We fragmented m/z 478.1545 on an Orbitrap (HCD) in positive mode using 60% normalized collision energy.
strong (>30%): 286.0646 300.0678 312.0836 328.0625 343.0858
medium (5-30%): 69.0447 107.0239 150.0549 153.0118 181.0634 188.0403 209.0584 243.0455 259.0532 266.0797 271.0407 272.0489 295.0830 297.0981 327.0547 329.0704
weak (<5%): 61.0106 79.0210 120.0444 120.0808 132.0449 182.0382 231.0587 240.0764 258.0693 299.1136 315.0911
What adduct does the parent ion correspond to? [M+H]+. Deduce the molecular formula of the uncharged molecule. C24H23N5O4S. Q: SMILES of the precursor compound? COc1ccccc1-c1nc(SCC(=O)Nc2ccccc2C)c2c(=O)n(C)c(=O)n(C)c2n1.
